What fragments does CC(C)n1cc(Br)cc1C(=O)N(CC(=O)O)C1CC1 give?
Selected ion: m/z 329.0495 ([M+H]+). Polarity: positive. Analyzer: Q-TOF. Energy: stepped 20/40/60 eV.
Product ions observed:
big peaks (over 30%) | 171.9398,213.9868
mid-size peaks (5 to 30%) | 92.9337,116.9336,143.9451
Collision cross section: 229.7
